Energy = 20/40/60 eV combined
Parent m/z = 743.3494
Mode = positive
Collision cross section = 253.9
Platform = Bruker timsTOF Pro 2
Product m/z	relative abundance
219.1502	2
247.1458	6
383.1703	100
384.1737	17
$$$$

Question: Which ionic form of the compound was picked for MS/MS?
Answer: [2M+Na]+
Question: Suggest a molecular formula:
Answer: C18H24N4O4
Question: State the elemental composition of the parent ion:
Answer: C36H48N8NaO8+
Question: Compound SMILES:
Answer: COCc1nc(C2CCCCCN2C(=O)c2noc3c2CCCC3)no1
